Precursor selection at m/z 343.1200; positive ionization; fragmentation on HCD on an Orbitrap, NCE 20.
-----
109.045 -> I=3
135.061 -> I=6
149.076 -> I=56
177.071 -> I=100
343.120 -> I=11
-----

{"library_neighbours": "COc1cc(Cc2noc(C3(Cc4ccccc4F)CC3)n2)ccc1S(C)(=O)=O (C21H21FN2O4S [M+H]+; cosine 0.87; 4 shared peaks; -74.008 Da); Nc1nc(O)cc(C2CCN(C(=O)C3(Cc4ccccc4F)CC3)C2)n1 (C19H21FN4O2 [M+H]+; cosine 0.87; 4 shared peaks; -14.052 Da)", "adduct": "[M+H]+", "formula": "C17H15FN4O3", "precursor_ion": "C17H16FN4O3+", "fragments": "149.076 C10H10F+, 135.061 C9H8F+", "smiles": "Cn1cc(-c2noc(C3(Cc4ccc(F)cc4)CC3)n2)c(=O)[nH]c1=O"}
